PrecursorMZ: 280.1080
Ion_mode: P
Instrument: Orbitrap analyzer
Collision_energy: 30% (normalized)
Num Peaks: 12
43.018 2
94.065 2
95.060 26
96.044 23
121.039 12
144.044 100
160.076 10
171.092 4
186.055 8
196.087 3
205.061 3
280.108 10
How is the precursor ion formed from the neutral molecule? [M+H]+
What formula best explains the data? C16H13N3O2
Main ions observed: 186.055 C11H8NO2+, 160.076 C10H10NO+, 144.044 C9H6NO+, 121.039 C6H5N2O+, 95.060 C5H7N2+
SMILES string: c1cnccc1NC(=O)c1c(-c2ccccc2)noc1C
